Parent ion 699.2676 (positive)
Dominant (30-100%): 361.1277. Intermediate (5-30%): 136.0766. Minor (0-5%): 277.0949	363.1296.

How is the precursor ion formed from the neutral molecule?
[2M+Na]+
Neutral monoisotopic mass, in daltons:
338.1379
Q: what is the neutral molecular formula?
C18H18N4O3
Q: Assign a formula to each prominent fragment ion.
361.1277 C18H18N4NaO3+, 277.0949 C15H14N2NaO2+, 136.0766 C8H10NO+
rdbe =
12
Assigned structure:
COc1ccccc1C(NC(=O)Nc1ccccc1)c1noc(C)n1
Which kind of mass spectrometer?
Bruker timsTOF Pro 2
Which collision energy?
20/40/60 eV combined
CCS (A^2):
266.8
